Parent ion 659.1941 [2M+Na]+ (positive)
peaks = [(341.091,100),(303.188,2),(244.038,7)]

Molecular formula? C16H15FN2O4
Structure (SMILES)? O=C(O)C1CCCN1C(=O)Cc1coc(-c2ccc(F)cc2)n1
What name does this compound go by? 1-{2-[2-(4-fluorophenyl)-1,3-oxazol-4-yl]acetyl}pyrrolidine-2-carboxylic acid
MS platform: Bruker timsTOF Pro 2
Which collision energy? 40 eV
Collision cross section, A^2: 232.1
